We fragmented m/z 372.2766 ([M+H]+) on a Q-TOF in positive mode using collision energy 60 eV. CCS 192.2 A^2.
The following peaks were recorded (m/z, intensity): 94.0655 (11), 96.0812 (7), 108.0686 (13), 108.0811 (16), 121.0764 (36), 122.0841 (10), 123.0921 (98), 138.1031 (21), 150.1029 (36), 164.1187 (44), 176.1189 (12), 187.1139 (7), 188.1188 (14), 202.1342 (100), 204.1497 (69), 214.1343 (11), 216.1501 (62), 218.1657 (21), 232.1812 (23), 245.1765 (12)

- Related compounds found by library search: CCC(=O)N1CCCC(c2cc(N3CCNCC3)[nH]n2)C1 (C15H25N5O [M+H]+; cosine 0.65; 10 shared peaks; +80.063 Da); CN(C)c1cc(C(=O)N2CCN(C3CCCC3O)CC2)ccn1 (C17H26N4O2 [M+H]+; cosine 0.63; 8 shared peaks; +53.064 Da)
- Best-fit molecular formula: C21H33N5O
- For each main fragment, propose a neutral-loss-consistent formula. 204.1497 C12H18N3+, 202.1342 C12H16N3+, 123.0921 C7H11N2+
- What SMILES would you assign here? CCc1nc(C)cc(N2CC3CN(CC(=O)NC4CCCC4)CC3(C)C2)n1
